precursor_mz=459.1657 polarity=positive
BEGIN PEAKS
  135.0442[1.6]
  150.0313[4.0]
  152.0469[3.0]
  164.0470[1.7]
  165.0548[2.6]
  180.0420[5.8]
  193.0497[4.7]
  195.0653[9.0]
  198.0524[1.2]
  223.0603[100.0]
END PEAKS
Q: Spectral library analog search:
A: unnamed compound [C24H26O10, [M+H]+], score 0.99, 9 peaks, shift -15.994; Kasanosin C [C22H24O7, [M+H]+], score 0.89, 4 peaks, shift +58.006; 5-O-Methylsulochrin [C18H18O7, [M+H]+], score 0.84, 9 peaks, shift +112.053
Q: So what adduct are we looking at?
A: [M+H]+
Q: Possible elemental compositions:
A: C21H27FO10 (-0.9 ppm), C24H26O9 (+1.6 ppm), C18H19F5N8O (-3.9 ppm); 143 CHNOPSFCl formulas within 5 ppm
Q: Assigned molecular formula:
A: C24H26O9
Q: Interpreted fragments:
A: 223.0603 C11H11O5+; 195.0653 C10H11O4+; 193.0497 C10H9O4+; 180.0420 C9H8O4+; 152.0469 C8H8O3+; 150.0313 C8H6O3+
Q: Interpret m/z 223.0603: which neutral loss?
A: C13H16O4
Q: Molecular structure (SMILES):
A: C1CC2OC(C)(C1)Oc1cc(OC)c(C(=O)c3c(OC)cc(OC)cc3C(=O)OC)c(O)c12
Q: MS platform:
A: Orbitrap ID-X
Q: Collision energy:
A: NCE 15/20/60 merged
